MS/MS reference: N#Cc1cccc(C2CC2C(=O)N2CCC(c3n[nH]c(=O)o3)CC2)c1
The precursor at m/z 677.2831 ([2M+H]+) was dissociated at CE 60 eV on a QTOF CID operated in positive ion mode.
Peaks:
mass/charge,Abundance,annotation
109.073,0.08,
168.075,0.11,C7H10N3O2+
170.060,1.00,C11H8NO+
170.092,0.68,C7H12N3O2+
197.071,0.06,C12H9N2O+
